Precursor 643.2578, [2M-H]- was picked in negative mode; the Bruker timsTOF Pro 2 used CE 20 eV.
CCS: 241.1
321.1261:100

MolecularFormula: C16H19FN2O4.
